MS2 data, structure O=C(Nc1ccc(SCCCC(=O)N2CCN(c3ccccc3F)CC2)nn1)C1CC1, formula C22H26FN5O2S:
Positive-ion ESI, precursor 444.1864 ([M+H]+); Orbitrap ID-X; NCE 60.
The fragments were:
intermediate: m/z 56.049; 70.029; 112.076; 124.056; 138.071; 165.082; 181.114; 204.113; 207.093
dominant: m/z 71.049; 179.098; 249.140
